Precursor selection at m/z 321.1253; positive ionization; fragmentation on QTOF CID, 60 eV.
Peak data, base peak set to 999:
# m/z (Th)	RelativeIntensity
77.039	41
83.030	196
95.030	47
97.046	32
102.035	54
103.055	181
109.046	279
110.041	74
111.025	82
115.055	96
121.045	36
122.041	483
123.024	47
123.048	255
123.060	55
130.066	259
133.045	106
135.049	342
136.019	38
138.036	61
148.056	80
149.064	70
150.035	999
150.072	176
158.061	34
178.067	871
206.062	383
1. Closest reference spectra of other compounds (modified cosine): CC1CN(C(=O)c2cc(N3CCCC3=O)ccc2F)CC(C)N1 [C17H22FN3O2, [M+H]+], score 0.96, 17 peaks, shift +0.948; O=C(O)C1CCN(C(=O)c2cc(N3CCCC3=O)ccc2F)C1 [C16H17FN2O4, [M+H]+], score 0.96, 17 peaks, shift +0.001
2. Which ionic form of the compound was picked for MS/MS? [M+H]+
3. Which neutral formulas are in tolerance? C16H17FN2O4 (+2.5 ppm), C15H22ClFO4 (-3.3 ppm), C11H23F2O6P (-6.3 ppm); 57 CHNOPSFCl formulas within 10 ppm
4. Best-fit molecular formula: C16H17FN2O4
5. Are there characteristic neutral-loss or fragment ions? 109.046 = fluorobenzyl
6. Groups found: carboxylic acid; amide; lactam; benzene ring; aryl fluoride
7. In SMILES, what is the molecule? O=C(NC1(C(=O)O)CCC1)c1cc(N2CCCC2=O)ccc1F
